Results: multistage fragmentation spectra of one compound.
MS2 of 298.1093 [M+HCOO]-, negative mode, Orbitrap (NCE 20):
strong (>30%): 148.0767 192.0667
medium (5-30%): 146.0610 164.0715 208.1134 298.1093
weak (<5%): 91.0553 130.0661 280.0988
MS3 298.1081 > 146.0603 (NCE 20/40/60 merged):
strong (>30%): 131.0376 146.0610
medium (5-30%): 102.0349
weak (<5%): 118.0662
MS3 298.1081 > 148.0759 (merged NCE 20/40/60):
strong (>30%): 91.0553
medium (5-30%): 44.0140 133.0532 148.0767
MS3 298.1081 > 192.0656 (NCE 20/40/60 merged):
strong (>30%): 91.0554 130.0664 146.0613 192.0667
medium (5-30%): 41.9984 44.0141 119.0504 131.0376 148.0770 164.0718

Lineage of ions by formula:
C17H16NO4- -(C8H8O3)-> C9H8NO-
C17H16NO4- -(C8H6O3)-> C9H10NO-
formula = C16H15NO2
smiles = O=C1CNC(c2ccccc2)C(c2ccccc2)O1
